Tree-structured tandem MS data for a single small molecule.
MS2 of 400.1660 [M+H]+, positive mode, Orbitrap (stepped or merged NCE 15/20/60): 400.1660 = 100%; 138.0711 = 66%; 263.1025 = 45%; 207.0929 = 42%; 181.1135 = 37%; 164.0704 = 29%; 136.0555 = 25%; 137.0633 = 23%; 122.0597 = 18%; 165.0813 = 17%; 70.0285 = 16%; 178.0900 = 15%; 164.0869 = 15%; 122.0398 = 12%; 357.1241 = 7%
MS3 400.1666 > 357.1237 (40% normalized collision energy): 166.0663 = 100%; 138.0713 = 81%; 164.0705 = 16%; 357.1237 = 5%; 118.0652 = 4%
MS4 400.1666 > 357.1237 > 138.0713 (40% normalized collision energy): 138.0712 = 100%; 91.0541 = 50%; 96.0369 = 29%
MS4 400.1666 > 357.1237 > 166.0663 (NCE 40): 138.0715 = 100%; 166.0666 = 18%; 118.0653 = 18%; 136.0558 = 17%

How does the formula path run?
C21H23FN3O4+ -(C2H5N)-> C19H18FN2O4+ -(C11H9NO4)-> C8H9FN+
FORMULA: C21H22FN3O4
SMILES: CC1(C)Oc2ccc(NC(=O)C(=O)N3CCN(c4ccc(F)cc4)CC3)cc2O1
